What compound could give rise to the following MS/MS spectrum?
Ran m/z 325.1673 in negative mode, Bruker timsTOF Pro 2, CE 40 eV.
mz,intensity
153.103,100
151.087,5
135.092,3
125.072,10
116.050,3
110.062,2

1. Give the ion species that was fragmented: [M-H]-
2. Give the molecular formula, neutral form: C18H22N4O2
3. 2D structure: N#Cc1cccc(CCNC(=O)N2CCCC2C(=O)NC2CC2)c1
4. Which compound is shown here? N1-[2-(3-cyanophenyl)ethyl]-N2-cyclopropylpyrrolidine-1,2-dicarboxamide
